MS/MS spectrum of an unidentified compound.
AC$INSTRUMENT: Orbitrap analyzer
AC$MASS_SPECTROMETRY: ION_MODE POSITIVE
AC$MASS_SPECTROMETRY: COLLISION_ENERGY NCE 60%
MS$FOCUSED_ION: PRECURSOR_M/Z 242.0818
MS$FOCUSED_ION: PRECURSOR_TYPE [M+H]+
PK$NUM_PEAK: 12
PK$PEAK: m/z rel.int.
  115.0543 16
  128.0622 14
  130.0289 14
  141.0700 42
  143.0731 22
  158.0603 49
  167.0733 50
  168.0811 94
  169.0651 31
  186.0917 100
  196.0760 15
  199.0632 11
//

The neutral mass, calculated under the [M+H]+ assumption, is 242.0818 - 1.0073 = 241.0745 Da.
Of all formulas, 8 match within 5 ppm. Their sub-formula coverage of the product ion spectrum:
C7H17ClN3O2P -0.7 ppm, 31%
C6H13ClFN5O2 +1.4 ppm, 52%
C14H11NO3 +2.6 ppm, 100%
C12H13F2NS +3.5 ppm, 21%
Flag: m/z 168.0811 has no C6H13ClFN5O2-derived formula; C14H11NO3 gives C12H10N+.
The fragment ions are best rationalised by C14H11NO3 (delta +2.6 ppm, RDBE 10).
Annotated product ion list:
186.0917 C12H12NO+, loss of C2O2
168.0811 C12H10N+, loss of C2H2O3
167.0733 C12H9N+, loss of C2H3O3
158.0603 C10H8NO+, loss of C4H4O2
141.0700 C11H9+, loss of C3H3NO3
Pieces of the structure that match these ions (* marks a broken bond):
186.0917 *C1=C(c2ccccc2*)NC(=O)C1(C)C
Taken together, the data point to CC1(C)C(=O)NC2=C1C(=O)C(=O)c1ccccc12 (C14H11NO3).
